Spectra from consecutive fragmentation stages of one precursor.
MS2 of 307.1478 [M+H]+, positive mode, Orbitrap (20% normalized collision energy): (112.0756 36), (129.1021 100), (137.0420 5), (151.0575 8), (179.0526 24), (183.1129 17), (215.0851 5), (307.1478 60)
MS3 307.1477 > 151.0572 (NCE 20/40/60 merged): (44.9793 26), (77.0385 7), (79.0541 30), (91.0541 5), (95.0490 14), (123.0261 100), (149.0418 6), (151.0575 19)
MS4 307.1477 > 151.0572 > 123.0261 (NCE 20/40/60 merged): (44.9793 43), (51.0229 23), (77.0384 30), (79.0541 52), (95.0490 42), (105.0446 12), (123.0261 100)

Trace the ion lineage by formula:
C16H23N2O2S+ -(C7H12N2O2)-> C9H11S+ -(C2H4)-> C7H7S+
Q: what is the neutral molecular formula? C16H22N2O2S
Compound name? 1-(3-p-Tolylsulfanyl-propionyl)-piperidine-4-carboxylic acid amide
Output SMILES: Cc1ccc(SCCC(=O)N2CCC(C(N)=O)CC2)cc1
